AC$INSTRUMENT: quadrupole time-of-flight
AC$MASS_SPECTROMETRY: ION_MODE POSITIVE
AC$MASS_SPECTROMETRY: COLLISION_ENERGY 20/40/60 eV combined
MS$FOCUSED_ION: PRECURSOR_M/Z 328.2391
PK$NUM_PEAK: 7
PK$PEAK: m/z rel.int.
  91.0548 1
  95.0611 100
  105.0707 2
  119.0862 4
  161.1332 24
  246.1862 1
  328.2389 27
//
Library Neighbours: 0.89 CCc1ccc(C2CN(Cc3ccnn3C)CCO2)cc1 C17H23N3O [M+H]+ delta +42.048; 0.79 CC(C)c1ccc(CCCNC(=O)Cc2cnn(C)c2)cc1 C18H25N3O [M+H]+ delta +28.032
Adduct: [M+H]+
Candidate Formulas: C12H31ClFN7 (+1.4 ppm), C20H29N3O (+2.3 ppm), C13H26FN9 (+7.0 ppm), C17H33N3OS (-8.0 ppm); 11 CHNOPSFCl formulas within 10 ppm
Formula: C20H29N3O
Precursor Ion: C20H30N3O+
Smiles: CCN(Cc1cnn(C)c1)C(=O)C(C)c1cccc(CC(C)C)c1
Name: N-ethyl-N-[(1-methyl-1H-pyrazol-4-yl)methyl]-2-[3-(2-methylpropyl)phenyl]propanamide
